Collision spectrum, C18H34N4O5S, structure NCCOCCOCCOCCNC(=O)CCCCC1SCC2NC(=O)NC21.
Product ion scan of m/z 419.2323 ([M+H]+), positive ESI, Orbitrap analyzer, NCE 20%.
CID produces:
strong (>30%): 419.232 [C18H35N4O5S+]
medium (5-30%): 270.127 [C12H20N3O2S+]
